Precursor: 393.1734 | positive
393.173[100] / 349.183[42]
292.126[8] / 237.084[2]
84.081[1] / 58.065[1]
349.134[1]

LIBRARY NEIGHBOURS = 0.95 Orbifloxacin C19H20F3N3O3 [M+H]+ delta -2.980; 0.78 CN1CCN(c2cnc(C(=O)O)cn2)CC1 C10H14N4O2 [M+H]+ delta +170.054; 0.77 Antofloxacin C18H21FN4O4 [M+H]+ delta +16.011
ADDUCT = [M+H]+
NEUTRAL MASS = 392.1660
FORMULA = C19H22F2N4O3
FRAGMENTS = 349.183 C18H23F2N4O+, 292.126 C15H16F2N3O+
NEUTRAL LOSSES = CO2 (carbon dioxide) to 349.183
RDBE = 10
CLASS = Quinolines and derivatives / Quinoline carboxylic acids
NAME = sparfloxacin
SMILES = CC1CN(c2c(F)c(N)c3c(=O)c(C(=O)O)cn(C4CC4)c3c2F)CC(C)N1
INSTRUMENT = Orbitrap ID-X
COLLISION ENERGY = NCE 20%
